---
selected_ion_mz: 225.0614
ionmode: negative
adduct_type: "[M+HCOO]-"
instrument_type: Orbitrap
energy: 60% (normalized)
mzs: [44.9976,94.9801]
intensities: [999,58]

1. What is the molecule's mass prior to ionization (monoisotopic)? 180.0634
2. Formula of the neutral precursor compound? C6H12O6
3. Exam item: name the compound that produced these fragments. inositol
4. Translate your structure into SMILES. OC1C(O)C(O)C(O)C(O)C1O
